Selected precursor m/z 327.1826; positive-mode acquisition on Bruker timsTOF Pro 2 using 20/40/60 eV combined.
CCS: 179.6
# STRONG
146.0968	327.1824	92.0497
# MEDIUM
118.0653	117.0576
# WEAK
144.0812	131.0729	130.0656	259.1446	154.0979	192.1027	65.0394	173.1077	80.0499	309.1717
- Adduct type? [M+H]+
- Which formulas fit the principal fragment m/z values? 146.0968 C10H12N+; 118.0653 C8H8N+; 92.0497 C6H6N+
- Label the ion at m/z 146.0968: C10H12N+
- Mass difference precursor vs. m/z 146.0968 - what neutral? C8H11N3O2
- Neutral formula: C18H22N4O2
- Unsaturation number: 10
- What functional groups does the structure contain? amide, alcohol, pyridine, pyrazole
- Name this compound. N-[(1S,2R,3R)-3-hydroxy-2-(1H-pyrazol-1-yl)cyclobutyl]-1-(pyridin-3-yl)cyclopentane-1-carboxamide
- Propose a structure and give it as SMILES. O=C(NC1CC(O)C1n1cccn1)C1(c2cccnc2)CCCC1
